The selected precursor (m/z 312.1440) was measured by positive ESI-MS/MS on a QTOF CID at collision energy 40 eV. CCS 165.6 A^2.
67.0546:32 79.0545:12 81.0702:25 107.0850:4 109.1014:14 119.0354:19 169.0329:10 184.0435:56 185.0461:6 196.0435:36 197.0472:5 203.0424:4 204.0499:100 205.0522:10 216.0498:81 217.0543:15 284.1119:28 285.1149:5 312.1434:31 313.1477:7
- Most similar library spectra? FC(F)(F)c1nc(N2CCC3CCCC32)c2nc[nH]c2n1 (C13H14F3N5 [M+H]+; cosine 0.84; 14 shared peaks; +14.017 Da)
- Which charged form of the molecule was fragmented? [M+H]+
- Formula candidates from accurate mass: C9H22N5O5P (+2.8 ppm), C13H21ClF3N3 (-2.8 ppm), C14H16F3N5 (+3.0 ppm); 25 CHNOPSFCl formulas within 10 ppm
- Deduce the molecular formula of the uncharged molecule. C14H16F3N5
- What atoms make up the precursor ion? C14H17F3N5+
- Peak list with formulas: 216.0498 C7H5F3N5+, 204.0499 C6H5F3N5+, 184.0435 C6H4F2N5+
- Structure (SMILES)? FC(F)(F)c1nc(N2CCCC2C2CCC2)c2nc[nH]c2n1
- Identify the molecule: 6-(2-cyclobutylpyrrolidin-1-yl)-2-(trifluoromethyl)-9H-purine
